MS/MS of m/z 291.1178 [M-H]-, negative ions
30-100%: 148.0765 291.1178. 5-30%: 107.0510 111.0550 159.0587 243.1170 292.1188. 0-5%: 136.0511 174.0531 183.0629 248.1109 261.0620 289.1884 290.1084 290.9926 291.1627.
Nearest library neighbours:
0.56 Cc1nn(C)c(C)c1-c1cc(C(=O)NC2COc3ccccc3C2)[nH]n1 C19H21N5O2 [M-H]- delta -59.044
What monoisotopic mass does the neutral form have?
292.1245
Which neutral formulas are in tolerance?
C13H14F2N6 (+0.9 ppm), C15H20N2O2S (+1.8 ppm), C10H15F3N6O (-3.0 ppm), C12H18F2N2O4 (+5.5 ppm), C9H20ClF3N4O (-9.2 ppm); 29 CHNOPSFCl formulas within 10 ppm
Give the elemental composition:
C15H20N2O2S
Peak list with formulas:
248.1109 C14H18NOS-, 159.0587 C6H11N2OS-, 148.0765 C9H10NO-, 111.0550 C5H7N2O-, 107.0510 C7H7O-
Neutral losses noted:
CHNO (isocyanic acid) to 248.1109
Any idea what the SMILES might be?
CSC1(CNC(=O)NC2COc3ccccc3C2)CC1
Record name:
1-(3,4-dihydro-2H-1-benzopyran-3-yl)-3-{[1-(methylsulfanyl)cyclopropyl]methyl}urea
MS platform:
Bruker timsTOF Pro 2
CE:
20 eV
CCS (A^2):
171.5
